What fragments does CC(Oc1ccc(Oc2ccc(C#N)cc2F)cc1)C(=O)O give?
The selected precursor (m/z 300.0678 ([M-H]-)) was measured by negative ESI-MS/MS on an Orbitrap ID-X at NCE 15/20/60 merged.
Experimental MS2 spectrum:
productMz = [228.0459,120.0255,100.0192,208.0400,300.0664,126.0349,180.0455]
h = [100,44,41,18,7,7,3]
ann = ["C16H6NO-","C7H3FN-","C7H2N-","C13H6NO2-","C16H11FNO4-","","C12H6NO-"]
